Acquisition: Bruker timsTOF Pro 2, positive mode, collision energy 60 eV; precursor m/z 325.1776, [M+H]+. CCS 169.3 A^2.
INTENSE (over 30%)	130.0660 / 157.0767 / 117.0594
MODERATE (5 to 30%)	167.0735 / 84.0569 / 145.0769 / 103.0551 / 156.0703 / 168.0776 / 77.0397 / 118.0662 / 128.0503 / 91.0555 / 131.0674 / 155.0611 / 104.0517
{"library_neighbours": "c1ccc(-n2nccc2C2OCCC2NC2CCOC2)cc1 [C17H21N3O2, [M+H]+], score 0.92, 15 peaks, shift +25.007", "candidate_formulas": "C17H20N6O (+1.4 ppm), C22H22F2 (+4.2 ppm), C11H25ClN6O3 (+8.2 ppm); 35 CHNOPSFCl formulas within 10 ppm", "formula": "C17H20N6O", "fragments": "167.0735 C12H9N+; 157.0767 C10H9N2+; 156.0703 C10H8N2+; 155.0611 C10H7N2+; 145.0769 C9H9N2+; 128.0503 C9H6N+; 84.0569 C3H6N3+; 77.0397 C6H5+", "diagnostic_ions": "77.0397 = phenyl", "groups": "secondary amine; benzene ring; pyrazole", "smiles": "Cn1nncc1CNC1CCOC1c1ccnn1-c1ccccc1"}
